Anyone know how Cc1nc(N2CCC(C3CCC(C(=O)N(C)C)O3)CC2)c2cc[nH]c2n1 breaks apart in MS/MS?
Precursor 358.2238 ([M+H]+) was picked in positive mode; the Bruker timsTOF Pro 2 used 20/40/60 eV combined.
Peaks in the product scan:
132.0561:19[C7H6N3+] 148.0765:3[C9H10NO+] 149.0822:3[C7H9N4+] 161.0827:53[C8H9N4+] 173.0853:2 175.0984:7[C9H11N4+] 187.1009:3 243.1608:4[C14H19N4+] 257.1764:8[C15H21N4+] 285.1717:29[C16H21N4O+] 358.2248:100[C19H28N5O2+]
